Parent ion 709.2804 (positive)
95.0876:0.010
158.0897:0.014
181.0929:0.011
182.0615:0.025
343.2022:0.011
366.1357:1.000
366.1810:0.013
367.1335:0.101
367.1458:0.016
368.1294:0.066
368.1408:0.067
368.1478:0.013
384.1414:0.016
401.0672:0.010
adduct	[2M+Na]+
formula	C16H25NO5S
precursor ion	C32H50N2NaO10S2+
fragments	366.1357 C16H25NNaO5S+
smiles	CCOc1ccc(S(=O)(=O)N2CC(C)C(CO)C2)cc1OCC
instrument	Bruker timsTOF Pro 2
collision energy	60 eV
ccs	279.9
